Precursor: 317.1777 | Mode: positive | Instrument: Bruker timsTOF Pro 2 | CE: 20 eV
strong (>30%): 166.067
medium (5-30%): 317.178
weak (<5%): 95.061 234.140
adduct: [M+H]+
formula: C17H21FN4O
smiles: CN(C)c1ccc(C(=O)N(Cc2nccn2C)C2CC2)cc1F
